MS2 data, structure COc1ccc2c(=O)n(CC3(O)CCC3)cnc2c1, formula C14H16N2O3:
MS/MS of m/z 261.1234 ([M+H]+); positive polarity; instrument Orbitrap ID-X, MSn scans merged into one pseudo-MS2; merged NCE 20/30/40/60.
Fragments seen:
52.0307 8
79.0416 9
95.0491 7
107.0365 10
117.0209 2
122.0600 2
134.0474 41
160.0392 6
162.0423 20
177.0658 100
261.1235 18
